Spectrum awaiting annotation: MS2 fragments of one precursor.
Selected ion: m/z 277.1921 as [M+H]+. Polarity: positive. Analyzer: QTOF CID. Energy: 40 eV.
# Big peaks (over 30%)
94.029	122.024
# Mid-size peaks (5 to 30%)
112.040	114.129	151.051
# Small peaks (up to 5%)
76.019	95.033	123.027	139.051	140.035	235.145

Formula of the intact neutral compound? C16H24N2O2
Can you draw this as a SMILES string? n1cc(OC(C)C)ccc1C(=O)N1CC(CC)(CC)C1
